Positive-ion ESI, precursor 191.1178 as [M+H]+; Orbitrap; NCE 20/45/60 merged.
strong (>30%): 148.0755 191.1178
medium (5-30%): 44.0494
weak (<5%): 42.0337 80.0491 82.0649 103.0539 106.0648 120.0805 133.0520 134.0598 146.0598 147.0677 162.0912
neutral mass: 190.1106
precursor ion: C11H15N2O+
formula: C11H14N2O
rdbe: 6
groups: secondary amine, pyridine, piperidine
smiles: O=c1cccc2n1CC1CNCC2C1
name: Cytisine
